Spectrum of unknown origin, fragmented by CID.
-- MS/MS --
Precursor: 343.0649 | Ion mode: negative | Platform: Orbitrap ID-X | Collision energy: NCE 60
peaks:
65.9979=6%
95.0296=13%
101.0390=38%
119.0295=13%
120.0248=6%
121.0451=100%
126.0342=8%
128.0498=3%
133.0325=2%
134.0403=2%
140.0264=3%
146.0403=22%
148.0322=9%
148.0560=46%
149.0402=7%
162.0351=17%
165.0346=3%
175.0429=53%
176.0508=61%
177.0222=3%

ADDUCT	[M-H]-
NEUTRAL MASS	344.0728
FORMULA	C18H14ClFN2O2
SMILES	Cc1c(Cl)cccc1NC(=O)Cc1cc(-c2ccc(F)cc2)on1
